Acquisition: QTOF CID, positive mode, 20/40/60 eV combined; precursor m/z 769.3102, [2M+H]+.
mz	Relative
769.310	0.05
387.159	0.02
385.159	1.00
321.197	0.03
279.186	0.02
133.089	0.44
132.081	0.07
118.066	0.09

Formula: C21H24N2O3S
Fragments: 133.089 C9H11N+; 132.081 C9H10N+; 118.066 C8H8N+
Name: 1-{7-[(2-methyl-2,3-dihydro-1H-indol-1-yl)sulfonyl]-2,3,4,5-tetrahydro-1H-3-benzazepin-3-yl}ethan-1-one
Smiles: c1ccc2c(c1)CC(C)N2S(=O)(=O)c1ccc2c(c1)CCN(C(C)=O)CC2
